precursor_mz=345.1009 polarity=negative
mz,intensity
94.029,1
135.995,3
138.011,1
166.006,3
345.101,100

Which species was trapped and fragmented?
[M-H]-
neutral_monoisotopic_mass:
346.1084
Proposed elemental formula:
C18H19ClN2O3
Identify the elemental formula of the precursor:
C18H18ClN2O3-
Q: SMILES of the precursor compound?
O=C(NCc1ccc(Cl)cc1)c1ccc(OCC2CCCO2)nc1
Which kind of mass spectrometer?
Orbitrap ID-X
CE:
NCE 20%
